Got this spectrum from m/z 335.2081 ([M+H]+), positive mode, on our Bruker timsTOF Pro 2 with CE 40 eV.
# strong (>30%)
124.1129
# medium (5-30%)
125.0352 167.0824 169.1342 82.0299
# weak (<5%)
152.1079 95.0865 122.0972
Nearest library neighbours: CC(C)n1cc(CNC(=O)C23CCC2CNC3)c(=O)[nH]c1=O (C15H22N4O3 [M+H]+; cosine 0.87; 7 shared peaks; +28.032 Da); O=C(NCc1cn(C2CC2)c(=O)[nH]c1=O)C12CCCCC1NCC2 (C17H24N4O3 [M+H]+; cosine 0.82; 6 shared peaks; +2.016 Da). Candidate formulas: C17H26N4O3 (+1.0 ppm), C10H26N10OS (-1.1 ppm), C12H27ClN8O (+3.6 ppm), C15H23FN8 (-6.4 ppm), C13H22N10O (+9.0 ppm); 20 CHNOPSFCl formulas within 10 ppm. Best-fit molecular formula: C17H26N4O3. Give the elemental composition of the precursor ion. C17H27N4O3+. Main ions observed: 169.1342 C9H17N2O+, 167.0824 C8H11N2O2+, 152.1079 C9H14NO+, 125.0352 C5H5N2O2+, 124.1129 C8H14N+, 95.0865 C7H11+. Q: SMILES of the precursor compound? CC(C)n1cc(CNC(=O)C23CCCCC2NCC3)c(=O)[nH]c1=O.
